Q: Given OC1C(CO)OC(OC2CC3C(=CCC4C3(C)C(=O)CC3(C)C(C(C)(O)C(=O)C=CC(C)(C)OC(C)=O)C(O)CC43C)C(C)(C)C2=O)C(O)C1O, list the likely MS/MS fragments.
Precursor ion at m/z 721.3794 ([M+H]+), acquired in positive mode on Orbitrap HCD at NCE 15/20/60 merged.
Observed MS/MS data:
mzs <- c(67.054, 93.070, 95.049, 97.064, 105.070, 107.085, 111.080, 119.085, 133.101, 145.101, 147.117, 159.117, 161.096, 463.284, 481.295, 499.305)
intensities <- c(31, 10, 27, 19, 22, 11, 11, 14, 12, 12, 12, 11, 9, 34, 92, 100)
